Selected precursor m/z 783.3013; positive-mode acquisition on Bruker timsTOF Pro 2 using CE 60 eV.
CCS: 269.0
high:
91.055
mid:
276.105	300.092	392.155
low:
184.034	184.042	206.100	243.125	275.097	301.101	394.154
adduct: [2M+H]+
neutral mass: 391.1467
formula: C21H21N5OS
fragments: 392.155 C21H22N5OS+, 300.092 C14H14N5OS+, 91.055 C7H7+
groups: nitrile; thioether; benzene ring; morpholine
smiles: N#Cc1ccc(CSc2nnc(N3CCOCC3)n2Cc2ccccc2)cc1
